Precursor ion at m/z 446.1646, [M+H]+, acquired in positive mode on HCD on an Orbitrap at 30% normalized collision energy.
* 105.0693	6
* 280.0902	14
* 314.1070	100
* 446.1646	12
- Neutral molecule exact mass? 445.1572
- Empirical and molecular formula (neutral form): C24H23N5O2S
- Report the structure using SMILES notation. Cc1cccc(CC(=O)Nc2cc(-c3cccs3)nn2-c2nc(=O)c3c([nH]2)CCCC3)c1
